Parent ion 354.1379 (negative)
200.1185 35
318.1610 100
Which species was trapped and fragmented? [M+Cl]-. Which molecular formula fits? C20H21N3O. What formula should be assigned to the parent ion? C20H21ClN3O-. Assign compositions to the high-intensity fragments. 318.1610 C20H20N3O-; 200.1185 C12H14N3-. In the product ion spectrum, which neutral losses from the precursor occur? ClH (hydrogen chloride) to 318.1610. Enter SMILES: O=C(Cc1ccccc1)N1CCC(c2nc3ccccc3[nH]2)CC1. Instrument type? Orbitrap ID-X. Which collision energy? 20% (normalized).
